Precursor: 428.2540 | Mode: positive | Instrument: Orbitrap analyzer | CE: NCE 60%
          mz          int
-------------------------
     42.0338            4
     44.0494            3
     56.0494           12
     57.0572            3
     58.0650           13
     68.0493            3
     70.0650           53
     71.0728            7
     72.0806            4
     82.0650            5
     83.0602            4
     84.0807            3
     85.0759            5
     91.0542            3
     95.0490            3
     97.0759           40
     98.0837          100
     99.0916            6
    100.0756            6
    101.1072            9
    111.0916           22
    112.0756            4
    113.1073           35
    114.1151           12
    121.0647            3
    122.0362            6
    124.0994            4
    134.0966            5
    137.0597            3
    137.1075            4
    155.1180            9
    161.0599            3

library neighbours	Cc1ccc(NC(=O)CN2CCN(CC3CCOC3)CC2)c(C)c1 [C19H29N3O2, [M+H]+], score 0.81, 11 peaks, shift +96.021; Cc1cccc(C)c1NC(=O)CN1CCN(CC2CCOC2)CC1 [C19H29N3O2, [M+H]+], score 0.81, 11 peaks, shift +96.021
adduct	[M+H]+
neutral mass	427.2471
formula	C24H33N3O4
class	Phenol ethers / Anisoles
smiles	COc1ccccc1OCC(O)CN1CCN(CC(=O)Nc2c(C)cccc2C)CC1
name	ranolazine
